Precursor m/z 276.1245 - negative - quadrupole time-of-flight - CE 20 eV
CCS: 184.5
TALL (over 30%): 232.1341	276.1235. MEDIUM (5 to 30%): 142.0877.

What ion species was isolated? [M-H]-. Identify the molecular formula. C15H19NO4. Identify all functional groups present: carboxylic acid, amide, benzene ring. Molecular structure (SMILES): C1CC(CC(=O)NCc2ccc(C(=O)O)cc2)CCO1.
